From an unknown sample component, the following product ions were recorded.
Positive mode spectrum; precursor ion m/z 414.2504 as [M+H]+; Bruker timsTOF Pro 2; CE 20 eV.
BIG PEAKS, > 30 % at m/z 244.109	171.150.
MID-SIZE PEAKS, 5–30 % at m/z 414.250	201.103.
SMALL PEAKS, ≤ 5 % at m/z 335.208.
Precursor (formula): C22H32N5O3+
What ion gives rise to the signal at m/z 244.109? C13H14N3O2+
What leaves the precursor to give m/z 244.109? C9H18N2O
Anyone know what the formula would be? C22H31N5O3
Detected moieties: methoxy; tertiary amine; urea; benzene ring; piperazine; imidazole
Which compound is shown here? N-[(3-methoxyphenyl)(1-methyl-1H-imidazol-2-yl)methyl]-4-[(oxolan-2-yl)methyl]piperazine-1-carboxamide
Annotated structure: COc1cccc(C(NC(=O)N2CCN(CC3CCCO3)CC2)c2nccn2C)c1
